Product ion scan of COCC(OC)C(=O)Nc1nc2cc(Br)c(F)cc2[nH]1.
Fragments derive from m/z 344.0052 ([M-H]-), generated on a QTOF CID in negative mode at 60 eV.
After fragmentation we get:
(78.9192, 59%) Br-;(147.0232, 4%);(148.0320, 5%) C7H3FN3-;(174.0107, 18%) C8HFN3O-;(175.0192, 53%);(176.0278, 4%) C8H3FN3O-;(226.9497, 10%);(227.9576, 21%) C7H4BrFN3-;(237.9414, 3%) C8H2BrFN3-;(253.9381, 100%) C8H2BrFN3O-;(279.9535, 4%) C10H4BrFN3O-
Collision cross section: 170.0
